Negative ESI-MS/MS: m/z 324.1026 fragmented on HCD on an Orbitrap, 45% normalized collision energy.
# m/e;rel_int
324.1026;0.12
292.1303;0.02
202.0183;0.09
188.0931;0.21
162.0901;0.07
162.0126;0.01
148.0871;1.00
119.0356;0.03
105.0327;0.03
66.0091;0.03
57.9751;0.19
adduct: [M-H]-
formula: C15H15N7S
precursor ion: C15H14N7S-
fragments: 202.0183 C8H4N5S-
smiles: CC(C)Cc1cc(-c2nnc3sc(-c4ccncc4)nn23)n[nH]1
name: 3-(3-isobutyl-1H-pyrazol-5-yl)-6-(4-pyridinyl)[1,2,4]triazolo[3,4-b][1,3,4]thiadiazole
